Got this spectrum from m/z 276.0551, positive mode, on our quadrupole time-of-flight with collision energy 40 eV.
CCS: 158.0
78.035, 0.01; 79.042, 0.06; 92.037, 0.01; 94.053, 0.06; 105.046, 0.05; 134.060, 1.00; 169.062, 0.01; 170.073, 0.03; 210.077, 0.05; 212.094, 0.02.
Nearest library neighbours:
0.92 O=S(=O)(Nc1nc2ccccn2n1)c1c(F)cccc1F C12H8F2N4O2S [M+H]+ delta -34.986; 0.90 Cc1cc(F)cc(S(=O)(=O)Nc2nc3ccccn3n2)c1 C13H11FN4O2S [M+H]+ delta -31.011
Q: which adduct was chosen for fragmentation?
[M+H]+
Candidate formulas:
C11H9N5O2S (+0.5 ppm), C7H12ClF2N3O4 (-2.2 ppm), C8H13ClF3N3S (+2.7 ppm), C12H10N3O3P (+6.7 ppm), C7H11F2NO8 (+9.3 ppm); 36 CHNOPSFCl formulas within 10 ppm
Best-fit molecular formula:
C11H9N5O2S
Compound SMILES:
O=S(=O)(Nc1nc2ccccn2n1)c1cccnc1
